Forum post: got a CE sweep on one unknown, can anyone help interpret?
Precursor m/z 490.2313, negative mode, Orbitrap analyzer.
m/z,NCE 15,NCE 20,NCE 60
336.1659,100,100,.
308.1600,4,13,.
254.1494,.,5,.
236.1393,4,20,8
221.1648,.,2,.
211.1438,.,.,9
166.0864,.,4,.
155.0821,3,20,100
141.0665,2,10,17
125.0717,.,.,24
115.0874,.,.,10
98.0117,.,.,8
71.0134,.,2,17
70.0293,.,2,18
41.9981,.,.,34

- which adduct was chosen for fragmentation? [M+HCOO]-
- Which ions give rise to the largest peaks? 236.1393 C12H18N3O2-; 155.0821 C7H11N2O2-; 141.0665 C6H9N2O2-; 125.0717 C6H9N2O-; 115.0874 C5H11N2O-; 71.0134 C3H3O2-; 70.0293 C3H4NO-; 41.9981 CNO-
- What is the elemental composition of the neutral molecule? C22H31N5O5
- Which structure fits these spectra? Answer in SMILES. CC(C)CC(NC(=O)OCc1ccccc1)C(=O)NC(C(=O)NCC(=O)C=[N+]=[N-])C(C)C
- State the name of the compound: Z-Lvg-chn2
